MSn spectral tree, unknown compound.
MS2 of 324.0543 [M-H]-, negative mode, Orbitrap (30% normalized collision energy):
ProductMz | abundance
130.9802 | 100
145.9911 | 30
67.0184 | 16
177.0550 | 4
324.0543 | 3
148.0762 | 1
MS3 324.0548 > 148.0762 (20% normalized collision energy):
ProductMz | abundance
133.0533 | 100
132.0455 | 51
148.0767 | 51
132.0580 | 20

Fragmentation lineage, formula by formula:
C14H14NO6S- -(C5H4O5S)-> C9H10NO-
1. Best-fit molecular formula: C14H15NO6S
2. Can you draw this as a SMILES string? COc1cccc(CC(NS(=O)(=O)c2ccoc2)C(=O)O)c1
